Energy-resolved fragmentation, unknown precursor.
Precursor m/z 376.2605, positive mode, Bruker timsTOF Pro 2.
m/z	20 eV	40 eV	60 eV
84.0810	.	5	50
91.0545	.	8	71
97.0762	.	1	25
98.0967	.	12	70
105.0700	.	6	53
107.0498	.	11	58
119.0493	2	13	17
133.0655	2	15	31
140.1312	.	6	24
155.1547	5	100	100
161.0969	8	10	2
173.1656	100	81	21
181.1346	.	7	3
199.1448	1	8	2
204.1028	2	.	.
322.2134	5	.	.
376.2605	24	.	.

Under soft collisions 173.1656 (C9H21N2O+) leads; under hard collisions 155.1547 (C9H19N2+) leads.
Adduct: [M+H]+
Formula: C21H33N3O3
Name: N-{[2-(cyclopropylmethoxy)phenyl]methyl}-4-(2-hydroxy-2-methylpropyl)-3-methylpiperazine-1-carboxamide
Smiles: CC1CN(C(=O)NCc2ccccc2OCC2CC2)CCN1CC(C)(C)O
